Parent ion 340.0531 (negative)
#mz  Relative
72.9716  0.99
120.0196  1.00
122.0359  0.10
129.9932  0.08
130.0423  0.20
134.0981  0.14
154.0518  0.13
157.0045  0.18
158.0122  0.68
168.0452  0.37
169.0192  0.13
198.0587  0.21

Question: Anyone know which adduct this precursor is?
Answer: [M-H]-
Question: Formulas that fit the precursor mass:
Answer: C14H16ClN3O3S (+0.8 ppm), C14H14Cl2FN5 (-1.9 ppm), C10H6F3N9O2 (+2.1 ppm), C12H9F2N5O5 (+9.4 ppm); 104 CHNOPSFCl formulas within 10 ppm
Question: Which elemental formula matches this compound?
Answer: C14H16ClN3O3S
Question: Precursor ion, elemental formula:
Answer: C14H15ClN3O3S-
Question: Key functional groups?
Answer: sulfonamide; benzene ring; aryl chloride
Question: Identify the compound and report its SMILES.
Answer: CCCc1ccc(S(=O)(=O)Nc2cnn(C)c(=O)c2Cl)cc1
Question: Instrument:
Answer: Bruker timsTOF Pro 2
Question: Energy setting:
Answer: 60 eV
Question: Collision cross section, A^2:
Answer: 180.1
